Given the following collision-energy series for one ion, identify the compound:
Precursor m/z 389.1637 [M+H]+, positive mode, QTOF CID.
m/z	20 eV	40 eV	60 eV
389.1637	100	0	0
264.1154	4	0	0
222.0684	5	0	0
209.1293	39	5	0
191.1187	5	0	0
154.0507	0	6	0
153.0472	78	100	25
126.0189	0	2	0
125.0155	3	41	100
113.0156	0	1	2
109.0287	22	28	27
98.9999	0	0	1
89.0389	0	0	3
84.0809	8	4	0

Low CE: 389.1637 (C21H26ClN2O3+) most intense. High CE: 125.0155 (C7H6Cl+) most intense.
formula	C21H25ClN2O3
smiles	Cc1occc1C(=O)NC1CCN(C(=O)C(C)(C)c2cccc(Cl)c2)CC1
